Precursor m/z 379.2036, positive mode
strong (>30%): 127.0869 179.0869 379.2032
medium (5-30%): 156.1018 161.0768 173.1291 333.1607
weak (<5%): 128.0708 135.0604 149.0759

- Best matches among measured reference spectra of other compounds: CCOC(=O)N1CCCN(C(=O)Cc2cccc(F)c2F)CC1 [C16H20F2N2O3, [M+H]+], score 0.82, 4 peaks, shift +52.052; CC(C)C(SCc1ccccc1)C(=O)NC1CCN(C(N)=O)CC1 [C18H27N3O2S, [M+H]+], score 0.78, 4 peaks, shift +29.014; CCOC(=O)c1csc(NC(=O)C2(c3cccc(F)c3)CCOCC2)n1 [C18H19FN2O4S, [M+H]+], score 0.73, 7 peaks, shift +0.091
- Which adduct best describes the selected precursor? [M+H]+
- State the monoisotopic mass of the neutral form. 378.1955
- Candidate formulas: C20H33ClF2S (+1.0 ppm), C20H27FN2O4 (+2.2 ppm), C13H30N8OS2 (-5.5 ppm), C20H30ClF3O (+6.9 ppm), C17H27N6O2P (+8.0 ppm); 60 CHNOPSFCl formulas within 10 ppm
- Molecular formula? C20H27FN2O4
- Give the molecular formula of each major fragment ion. 333.1607 C18H22FN2O3+; 179.0869 C11H12FO+; 173.1291 C8H17N2O2+; 156.1018 C8H14NO2+; 127.0869 C6H11N2O+
- functional_groups: amide; carbamate; benzene ring; piperidine; aryl fluoride
- Candidate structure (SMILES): CCOC(=O)N1CCC(NC(=O)C2(c3cccc(F)c3)CCOCC2)CC1
- Identified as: ethyl 4-[4-(3-fluorophenyl)oxane-4-amido]piperidine-1-carboxylate
- Which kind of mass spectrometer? Bruker timsTOF Pro 2
- Energy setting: 20 eV
- Collision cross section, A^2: 189.5
